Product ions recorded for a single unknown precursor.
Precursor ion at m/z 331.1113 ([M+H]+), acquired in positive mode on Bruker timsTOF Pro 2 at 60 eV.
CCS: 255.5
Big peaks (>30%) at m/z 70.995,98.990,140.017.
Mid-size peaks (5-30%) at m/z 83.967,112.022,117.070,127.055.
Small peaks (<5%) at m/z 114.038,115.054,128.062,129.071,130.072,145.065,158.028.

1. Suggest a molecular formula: C17H18N2O3S
2. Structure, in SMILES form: Cc1nc(C(=O)N2CC(C(=O)O)C(c3ccccc3)C2)c(C)s1
